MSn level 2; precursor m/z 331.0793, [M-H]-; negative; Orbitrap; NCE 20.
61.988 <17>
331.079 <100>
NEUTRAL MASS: 332.0864
CANDIDATE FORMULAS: C13H20N2O4S2 (+0.4 ppm), C10H21O10P (-2.0 ppm), C11H22FO6PS (+2.1 ppm), C13H24Cl2FO2P (-2.8 ppm), C10H13FN6O6 (-4.5 ppm); 39 CHNOPSFCl formulas within 5 ppm
FORMULA: C13H20N2O4S2
SMILES: C1OCCCC1CN(C)C(=O)c1sc(S(N)(=O)=O)cc1C
